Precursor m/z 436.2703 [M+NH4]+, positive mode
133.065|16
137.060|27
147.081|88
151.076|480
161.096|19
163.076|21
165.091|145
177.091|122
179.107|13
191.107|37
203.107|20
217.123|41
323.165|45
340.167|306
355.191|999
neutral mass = 418.2355
formula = C24H34O6
fragments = 355.191 C22H27O4+, 165.091 C10H13O2+, 151.076 C9H11O2+
np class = Shikimates and Phenylpropanoids / Lignans
name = Phyllanthin
smiles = COCC(Cc1ccc(OC)c(OC)c1)C(COC)Cc1ccc(OC)c(OC)c1
reported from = Phyllanthus niruri, Phyllanthus amarus and 2 more
instrument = Orbitrap ID-X
collision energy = NCE 20
